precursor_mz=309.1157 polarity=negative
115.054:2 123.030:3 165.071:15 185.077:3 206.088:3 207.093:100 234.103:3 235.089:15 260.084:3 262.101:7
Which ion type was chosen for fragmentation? [M-H]-. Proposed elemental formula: C17H15FN4O. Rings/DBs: 12. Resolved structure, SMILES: Cc1ccc(-c2ccc(C(=O)NCc3nnc[nH]3)c(F)c2)cc1. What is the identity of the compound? 3-fluoro-4'-methyl-N-[(4H-1,2,4-triazol-3-yl)methyl]-[1,1'-biphenyl]-4-carboxamide. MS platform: Bruker timsTOF Pro 2. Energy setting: 40 eV. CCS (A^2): 186.2.
